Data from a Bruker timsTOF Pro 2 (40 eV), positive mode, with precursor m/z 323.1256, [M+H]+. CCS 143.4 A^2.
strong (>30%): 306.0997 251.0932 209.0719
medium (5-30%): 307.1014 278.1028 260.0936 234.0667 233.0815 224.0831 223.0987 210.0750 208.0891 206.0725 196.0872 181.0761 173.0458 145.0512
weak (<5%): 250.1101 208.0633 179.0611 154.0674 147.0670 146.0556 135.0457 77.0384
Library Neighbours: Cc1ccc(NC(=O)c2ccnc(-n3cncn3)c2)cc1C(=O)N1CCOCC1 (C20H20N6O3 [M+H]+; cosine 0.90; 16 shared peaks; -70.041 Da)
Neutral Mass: 322.1178
Formula: C16H14N6O2
Fragments: 306.0997 C16H12N5O2+, 209.0719 C13H9N2O+, 173.0458 C8H5N4O+
Smiles: Cc1ccc(C(N)=O)cc1NC(=O)c1ccnc(-n2cncn2)c1
